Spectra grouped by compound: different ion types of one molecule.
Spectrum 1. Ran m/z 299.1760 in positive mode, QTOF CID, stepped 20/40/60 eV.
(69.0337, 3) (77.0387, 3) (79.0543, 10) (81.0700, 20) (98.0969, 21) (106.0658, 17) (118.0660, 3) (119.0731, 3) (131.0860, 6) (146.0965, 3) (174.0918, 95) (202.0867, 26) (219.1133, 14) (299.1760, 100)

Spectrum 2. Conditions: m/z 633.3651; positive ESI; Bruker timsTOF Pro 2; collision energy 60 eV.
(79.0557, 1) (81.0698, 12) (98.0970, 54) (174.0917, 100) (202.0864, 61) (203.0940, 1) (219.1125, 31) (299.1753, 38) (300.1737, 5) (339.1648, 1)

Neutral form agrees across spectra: 316.1793 from 299.1760 as [M+H-H2O]+, 316.1789 from 633.3651 as [2M+H]+.
formula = C18H24N2O3
fragments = from the [2M+H]+ precursor, 299.1753 C18H23N2O2+; 219.1125 C12H15N2O2+; 202.0864 C12H12NO2+; 174.0917 C11H12NO+; 98.0970 C6H12N+
smiles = O=C(Cc1ccc(N2CCCC2=O)cc1)NC1CCC(O)CC1
